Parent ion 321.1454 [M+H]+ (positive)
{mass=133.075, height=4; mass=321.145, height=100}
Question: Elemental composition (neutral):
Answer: C17H16N6O
Question: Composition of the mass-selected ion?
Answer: C17H17N6O+
Question: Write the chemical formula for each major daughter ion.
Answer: 133.075 C8H9N2+
Question: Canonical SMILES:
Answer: O=C(NC1CN(c2ccccn2)C1)c1cnn(-c2ccccc2)n1
Question: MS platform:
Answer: Orbitrap ID-X
Question: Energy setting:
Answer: NCE 15
